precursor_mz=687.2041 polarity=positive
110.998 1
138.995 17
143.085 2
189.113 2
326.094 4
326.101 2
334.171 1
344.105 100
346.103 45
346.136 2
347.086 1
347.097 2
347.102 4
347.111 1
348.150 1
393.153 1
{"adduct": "[2M+H]+", "neutral_mass": "343.0975", "formula": "C19H18ClNO3", "groups": "carboxylic acid; amide; benzene ring; piperidine; aryl chloride", "smiles": "O=C(O)c1ccccc1C1CCN(C(=O)c2ccc(Cl)cc2)CC1", "instrument": "Bruker timsTOF Pro 2", "collision_energy": "40 eV", "ccs": "248.3"}
